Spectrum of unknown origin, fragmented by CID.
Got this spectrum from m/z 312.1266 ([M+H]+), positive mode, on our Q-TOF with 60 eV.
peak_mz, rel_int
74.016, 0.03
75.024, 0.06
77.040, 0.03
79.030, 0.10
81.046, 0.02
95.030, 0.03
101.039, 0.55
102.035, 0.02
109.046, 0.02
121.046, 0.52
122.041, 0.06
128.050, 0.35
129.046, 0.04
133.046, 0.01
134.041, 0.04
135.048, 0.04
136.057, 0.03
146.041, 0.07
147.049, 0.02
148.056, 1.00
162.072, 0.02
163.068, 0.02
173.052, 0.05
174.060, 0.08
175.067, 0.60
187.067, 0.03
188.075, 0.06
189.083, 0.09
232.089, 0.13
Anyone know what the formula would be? C16H14FN5O
Molecular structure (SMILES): n1ccnc(C(=O)NCc2cc(F)ccc2-n2ccnc2C)c1
